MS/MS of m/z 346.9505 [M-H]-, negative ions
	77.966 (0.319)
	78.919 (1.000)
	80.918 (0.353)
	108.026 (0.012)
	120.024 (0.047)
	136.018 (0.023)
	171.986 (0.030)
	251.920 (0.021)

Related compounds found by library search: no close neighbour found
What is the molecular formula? C11H10BrFN2O3S
Fragment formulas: 78.919 Br-, 77.966 NO2S-
Determine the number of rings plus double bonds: 7
Any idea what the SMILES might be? C#CCC(NS(=O)(=O)c1ccc(F)cc1Br)C(N)=O
Name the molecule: 2-(2-bromo-4-fluorobenzenesulfonamido)pent-4-ynamide
Instrument: Bruker timsTOF Pro 2
Energy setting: 60 eV
Collision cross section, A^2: 158.9
